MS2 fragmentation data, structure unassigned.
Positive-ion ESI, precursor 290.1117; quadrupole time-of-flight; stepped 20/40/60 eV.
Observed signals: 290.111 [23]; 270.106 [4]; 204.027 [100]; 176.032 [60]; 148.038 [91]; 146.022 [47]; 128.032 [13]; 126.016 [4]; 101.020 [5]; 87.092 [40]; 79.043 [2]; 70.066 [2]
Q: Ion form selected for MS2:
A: [M+H]+
Q: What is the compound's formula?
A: C12H14F3N3O2
Q: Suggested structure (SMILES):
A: NC1CCN(C(=O)Cn2cccc(C(F)(F)F)c2=O)C1
